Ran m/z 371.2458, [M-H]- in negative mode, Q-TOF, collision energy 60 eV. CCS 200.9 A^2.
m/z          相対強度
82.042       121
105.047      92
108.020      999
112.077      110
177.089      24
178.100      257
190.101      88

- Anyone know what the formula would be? C21H32N4O2
- Which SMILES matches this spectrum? O=C(CC1CCC1)Nc1cnn(CC2CCCCN2C(=O)CC2CCC2)c1
- Compound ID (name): 2-cyclobutyl-N-(1-{[1-(2-cyclobutylacetyl)piperidin-2-yl]methyl}-1H-pyrazol-4-yl)acetamide
